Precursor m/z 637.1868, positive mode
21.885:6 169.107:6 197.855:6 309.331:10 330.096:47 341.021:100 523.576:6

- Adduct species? [2M+Na]+
- Composition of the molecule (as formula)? C14H17N3O3S
- Instrument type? Bruker timsTOF Pro 2
- Which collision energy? 60 eV
- CCS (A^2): 234.0
